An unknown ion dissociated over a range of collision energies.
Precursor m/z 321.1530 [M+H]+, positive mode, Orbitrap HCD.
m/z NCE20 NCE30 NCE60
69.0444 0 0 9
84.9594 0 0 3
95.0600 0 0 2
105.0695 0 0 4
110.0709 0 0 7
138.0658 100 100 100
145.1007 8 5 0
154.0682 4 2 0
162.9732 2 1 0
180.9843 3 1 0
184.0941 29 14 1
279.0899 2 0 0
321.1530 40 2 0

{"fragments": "184.0941 C7H13F3NO+, 138.0658 C6H8N3O+", "formula": "C13H19F3N4O2", "smiles": "Cc1cc(NC(=O)N2CCCC(O)(C(F)(F)F)CC2)n(C)n1"}
